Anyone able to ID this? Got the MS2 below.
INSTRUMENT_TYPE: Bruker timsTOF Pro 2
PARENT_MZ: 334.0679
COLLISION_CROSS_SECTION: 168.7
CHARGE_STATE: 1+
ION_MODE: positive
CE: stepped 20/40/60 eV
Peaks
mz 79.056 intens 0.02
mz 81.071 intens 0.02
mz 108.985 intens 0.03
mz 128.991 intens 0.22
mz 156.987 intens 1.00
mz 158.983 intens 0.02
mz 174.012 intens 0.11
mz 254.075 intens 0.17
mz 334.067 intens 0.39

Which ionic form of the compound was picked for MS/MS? [M+H]+. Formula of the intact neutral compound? C14H17ClFNO3S. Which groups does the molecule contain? amide; sulfone; benzene ring; aryl fluoride; aryl chloride. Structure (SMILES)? O=S(C)(=O)C1CCCC(NC(=O)c2ccc(F)cc2Cl)C1.
